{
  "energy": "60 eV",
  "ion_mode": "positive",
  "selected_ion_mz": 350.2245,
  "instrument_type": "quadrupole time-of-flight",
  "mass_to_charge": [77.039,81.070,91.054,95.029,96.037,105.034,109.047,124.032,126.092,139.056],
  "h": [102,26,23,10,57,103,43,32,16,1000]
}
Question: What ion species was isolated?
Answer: [M+H]+
Question: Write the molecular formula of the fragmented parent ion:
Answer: C19H29FN3O2+
Question: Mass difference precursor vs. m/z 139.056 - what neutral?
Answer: C11H21N3O
Question: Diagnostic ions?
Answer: 91.054 = benzyl/tropylium, 77.039 = phenyl
Question: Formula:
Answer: C19H28FN3O2
Question: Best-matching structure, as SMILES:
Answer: COc1ccc(CN2CCN(C(=O)C3CCCC(N)C3)CC2)cc1F
